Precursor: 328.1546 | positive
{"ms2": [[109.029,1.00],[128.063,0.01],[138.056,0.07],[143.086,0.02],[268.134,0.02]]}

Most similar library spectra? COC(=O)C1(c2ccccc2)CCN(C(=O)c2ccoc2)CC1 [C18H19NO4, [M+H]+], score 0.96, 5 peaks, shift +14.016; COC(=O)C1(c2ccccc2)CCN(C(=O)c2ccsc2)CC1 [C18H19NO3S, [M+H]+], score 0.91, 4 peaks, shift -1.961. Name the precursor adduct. [M+H]+. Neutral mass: 327.1471. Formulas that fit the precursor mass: C10H23FN5O4P (+0.5 ppm), C19H21NO4 (+0.8 ppm), C13H22N5O3P (+4.0 ppm); 40 CHNOPSFCl formulas within 10 ppm. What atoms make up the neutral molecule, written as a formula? C19H21NO4. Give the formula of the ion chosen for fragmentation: C19H22NO4+. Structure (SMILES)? COC(=O)C1(c2ccccc2)CCN(C(=O)c2occc2C)CC1. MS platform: Bruker timsTOF Pro 2. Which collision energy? 40 eV. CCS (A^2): 178.3.
